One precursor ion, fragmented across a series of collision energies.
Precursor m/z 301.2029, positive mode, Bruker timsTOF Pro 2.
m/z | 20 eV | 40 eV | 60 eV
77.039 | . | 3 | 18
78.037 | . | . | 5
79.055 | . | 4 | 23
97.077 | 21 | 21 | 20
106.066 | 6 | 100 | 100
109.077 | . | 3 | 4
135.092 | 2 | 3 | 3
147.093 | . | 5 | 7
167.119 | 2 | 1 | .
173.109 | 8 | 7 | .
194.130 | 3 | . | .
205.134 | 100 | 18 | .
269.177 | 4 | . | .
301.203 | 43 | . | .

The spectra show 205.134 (C12H17N2O+) as the strongest signal at low energy, with 106.066 (C7H8N+) taking its place at high energy.
Selected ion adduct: [M+H]+. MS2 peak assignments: 205.134 C12H17N2O+, 106.066 C7H8N+, 97.077 C5H9N2+, 77.039 C6H5+. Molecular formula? C17H24N4O. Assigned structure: COC1CC(c2nc(C)c(C)[nH]2)N(Cc2cccnc2C)C1.
